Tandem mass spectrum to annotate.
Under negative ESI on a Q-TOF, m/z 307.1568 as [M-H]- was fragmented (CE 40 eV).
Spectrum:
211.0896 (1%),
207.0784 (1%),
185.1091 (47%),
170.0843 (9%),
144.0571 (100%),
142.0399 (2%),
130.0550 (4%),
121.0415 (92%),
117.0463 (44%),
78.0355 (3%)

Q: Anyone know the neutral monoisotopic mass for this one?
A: 308.1637
Q: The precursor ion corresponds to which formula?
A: C18H19N4O-
Q: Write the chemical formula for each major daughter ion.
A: 185.1091 C12H13N2-, 170.0843 C11H10N2-, 144.0571 C8H6N3-, 121.0415 C6H5N2O-, 117.0463 C7H5N2-
Q: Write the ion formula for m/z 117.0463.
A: C7H5N2-
Q: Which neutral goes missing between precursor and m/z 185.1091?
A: C6H6N2O
Q: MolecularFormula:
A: C18H20N4O
Q: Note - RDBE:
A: 11
Q: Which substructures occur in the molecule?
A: amide; benzene ring; pyridine; imidazole
Q: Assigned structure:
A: CC(CC)C(NC(=O)c1ccncc1)c1nc2ccccc2[nH]1
